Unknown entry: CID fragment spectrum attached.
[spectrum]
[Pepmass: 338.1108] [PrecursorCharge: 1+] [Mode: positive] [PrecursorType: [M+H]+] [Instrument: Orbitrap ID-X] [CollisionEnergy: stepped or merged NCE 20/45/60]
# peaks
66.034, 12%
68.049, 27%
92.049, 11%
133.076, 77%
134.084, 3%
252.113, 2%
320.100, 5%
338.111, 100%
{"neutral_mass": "337.1038", "precursor_ion": "C16H15F3N3O2+", "fragments": "320.100 C16H13F3N3O+, 133.076 C8H9N2+, 92.049 C6H6N+", "neutral_losses": "H2O (water) to 320.100", "formula": "C16H14F3N3O2", "rdbe": "10", "groups": "amide; benzene ring; pyrimidine; trifluoromethyl", "smiles": "n1c(C)cc(C(=O)Nc2ccccc2OC(F)(F)F)nc1C1CC1", "name": "2-Cyclopropyl-6-methyl-N-[2-(trifluoromethoxy)phenyl]pyrimidine-4-carboxamide"}
